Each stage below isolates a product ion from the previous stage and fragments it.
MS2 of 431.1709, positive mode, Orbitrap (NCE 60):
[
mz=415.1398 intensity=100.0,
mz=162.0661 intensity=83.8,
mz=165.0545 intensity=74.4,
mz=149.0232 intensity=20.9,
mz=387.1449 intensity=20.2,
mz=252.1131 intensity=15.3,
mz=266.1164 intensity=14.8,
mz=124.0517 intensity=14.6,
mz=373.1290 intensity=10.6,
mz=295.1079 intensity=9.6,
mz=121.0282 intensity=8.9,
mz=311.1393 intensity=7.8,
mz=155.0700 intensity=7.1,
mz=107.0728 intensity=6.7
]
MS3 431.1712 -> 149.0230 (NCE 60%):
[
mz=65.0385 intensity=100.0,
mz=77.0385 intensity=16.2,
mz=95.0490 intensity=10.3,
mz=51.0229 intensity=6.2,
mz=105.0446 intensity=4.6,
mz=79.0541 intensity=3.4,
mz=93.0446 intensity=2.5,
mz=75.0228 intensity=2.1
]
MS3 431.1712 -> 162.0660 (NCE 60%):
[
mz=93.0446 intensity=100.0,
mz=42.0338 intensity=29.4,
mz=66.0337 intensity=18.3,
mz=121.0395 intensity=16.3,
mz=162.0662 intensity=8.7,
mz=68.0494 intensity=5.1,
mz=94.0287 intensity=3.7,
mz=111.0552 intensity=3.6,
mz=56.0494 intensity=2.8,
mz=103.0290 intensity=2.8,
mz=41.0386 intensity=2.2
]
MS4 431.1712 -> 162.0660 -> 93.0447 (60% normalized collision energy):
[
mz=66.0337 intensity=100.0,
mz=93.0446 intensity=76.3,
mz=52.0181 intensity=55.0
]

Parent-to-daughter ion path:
C24H23N4O4+ -(C16H18N4O)-> C8H5O3+
C24H23N4O4+ -(C16H15NO3)-> C8H8N3O+
Which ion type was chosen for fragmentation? [M+H]+. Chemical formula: C24H22N4O4. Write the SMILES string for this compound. c1(C)cc(-n2c(C)nc3ncccc3c2=O)ccc1NC(=O)c1ccc(OC)c(OC)c1.
